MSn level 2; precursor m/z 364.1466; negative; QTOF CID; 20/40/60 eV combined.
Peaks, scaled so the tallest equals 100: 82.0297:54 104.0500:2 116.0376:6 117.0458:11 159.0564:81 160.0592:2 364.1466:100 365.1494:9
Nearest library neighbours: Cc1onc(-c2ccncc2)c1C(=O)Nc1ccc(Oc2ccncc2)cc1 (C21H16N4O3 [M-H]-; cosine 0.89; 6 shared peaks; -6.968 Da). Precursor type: [M-H]-. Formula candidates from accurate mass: C21H20FN3O2 (-0.2 ppm), C12H22F2N7O2P (-0.5 ppm), C13H24F5N3OS (-5.9 ppm); 68 CHNOPSFCl formulas within 10 ppm. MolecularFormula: C21H20FN3O2. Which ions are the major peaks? 159.0564 C9H7N2O-, 117.0458 C7H5N2-, 82.0297 C4H4NO-. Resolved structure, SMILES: Cc1onc(-c2cccnc2)c1C(=O)NCC1(Cc2ccc(F)cc2)CC1.
